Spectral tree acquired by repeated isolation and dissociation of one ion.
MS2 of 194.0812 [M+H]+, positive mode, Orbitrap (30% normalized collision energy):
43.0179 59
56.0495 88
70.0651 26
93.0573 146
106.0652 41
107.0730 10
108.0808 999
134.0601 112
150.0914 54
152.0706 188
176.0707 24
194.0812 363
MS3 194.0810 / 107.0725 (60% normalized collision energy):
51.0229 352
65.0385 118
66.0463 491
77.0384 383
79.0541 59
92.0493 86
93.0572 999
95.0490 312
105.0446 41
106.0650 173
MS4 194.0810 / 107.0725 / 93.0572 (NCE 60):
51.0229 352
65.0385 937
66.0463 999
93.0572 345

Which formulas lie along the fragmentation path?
C10H12NO3+, minus C3H3O3 gives C7H9N+, minus CH2 gives C6H7N+
Q: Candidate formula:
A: C10H11NO3
Q: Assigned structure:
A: CC(=O)N(C)c1ccc(C(=O)O)cc1
